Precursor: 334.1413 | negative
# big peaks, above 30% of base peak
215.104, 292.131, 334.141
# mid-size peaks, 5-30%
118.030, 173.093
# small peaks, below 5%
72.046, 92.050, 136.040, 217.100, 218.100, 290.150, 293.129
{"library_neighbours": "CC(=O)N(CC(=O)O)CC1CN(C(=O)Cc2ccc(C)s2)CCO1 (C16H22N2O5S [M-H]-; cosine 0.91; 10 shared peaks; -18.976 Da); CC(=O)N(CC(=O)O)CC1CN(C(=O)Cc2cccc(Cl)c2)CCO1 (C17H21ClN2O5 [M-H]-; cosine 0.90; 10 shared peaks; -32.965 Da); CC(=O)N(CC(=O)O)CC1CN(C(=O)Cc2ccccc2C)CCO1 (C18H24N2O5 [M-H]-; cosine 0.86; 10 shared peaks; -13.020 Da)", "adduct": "[M-H]-", "candidate_formulas": "C16H21N3O5 (+1.4 ppm), C13H25N3O5S (-8.7 ppm), C11H25Cl2F2N5 (+9.2 ppm); 43 CHNOPSFCl formulas within 10 ppm", "formula": "C16H21N3O5", "groups": "carboxylic acid, amide, pyridine, morpholine", "smiles": "CC(=O)N(CC(=O)O)CC1CN(C(=O)Cc2cccnc2)CCO1", "instrument": "Bruker timsTOF Pro 2", "collision_energy": "20 eV", "ccs": "175.2"}
